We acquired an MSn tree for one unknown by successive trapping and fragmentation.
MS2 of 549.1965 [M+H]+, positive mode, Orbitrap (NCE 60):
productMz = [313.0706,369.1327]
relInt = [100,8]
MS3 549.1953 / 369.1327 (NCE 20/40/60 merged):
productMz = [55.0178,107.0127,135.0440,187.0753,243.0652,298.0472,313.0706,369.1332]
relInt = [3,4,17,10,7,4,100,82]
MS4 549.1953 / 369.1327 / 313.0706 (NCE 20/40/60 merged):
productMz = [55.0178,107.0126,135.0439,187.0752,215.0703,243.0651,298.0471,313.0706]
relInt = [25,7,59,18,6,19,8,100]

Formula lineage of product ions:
C27H33O12+, minus C6H12O6 gives C21H21O6+, minus C4H8 gives C17H13O6+
{"formula": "C27H32O12", "class": "Flavonoids", "smiles": "c1(-c2oc3c(CCC(C)(C)O)c(OC4OC(CO)C(O)C(O)C4O)cc(O)c3c(=O)c2O)ccc(OC)cc1", "name": "Maohuoside A"}
